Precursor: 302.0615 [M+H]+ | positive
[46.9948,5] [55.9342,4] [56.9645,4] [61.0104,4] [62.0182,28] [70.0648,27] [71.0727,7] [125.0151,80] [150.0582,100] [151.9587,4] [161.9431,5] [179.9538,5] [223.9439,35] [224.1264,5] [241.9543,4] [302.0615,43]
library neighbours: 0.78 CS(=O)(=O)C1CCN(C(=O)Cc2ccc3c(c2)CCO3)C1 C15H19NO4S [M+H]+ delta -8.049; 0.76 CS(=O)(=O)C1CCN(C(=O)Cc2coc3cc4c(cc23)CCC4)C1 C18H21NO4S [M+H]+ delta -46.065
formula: C13H16ClNO3S
fragments: 150.0582 C5H12NO2S+; 125.0151 C7H6Cl+; 71.0727 C4H9N+; 70.0648 C4H8N+; 62.0182 C2H6S+; 61.0104 C2H5S+; 46.9948 CH3S+
diagnostic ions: 125.0151 = chlorobenzyl; 70.0648 = pyrrolinium (proline/pyrrolidine immonium)
groups: amide, sulfone, benzene ring, pyrrolidine, aryl chloride
smiles: CS(=O)(=O)C1CCN(C(=O)Cc2ccccc2Cl)C1
instrument: Orbitrap ID-X
collision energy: NCE 20/30/60 merged
